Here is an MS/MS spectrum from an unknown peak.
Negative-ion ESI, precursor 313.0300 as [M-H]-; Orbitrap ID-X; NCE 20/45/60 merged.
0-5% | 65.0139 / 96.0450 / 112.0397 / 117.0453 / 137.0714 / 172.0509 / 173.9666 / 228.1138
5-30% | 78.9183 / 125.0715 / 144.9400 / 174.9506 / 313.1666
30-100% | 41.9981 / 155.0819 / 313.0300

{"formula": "C11H15BrN4O2", "smiles": "O=C(NCc1[nH]ncc1Br)C12CNCC1COC2"}
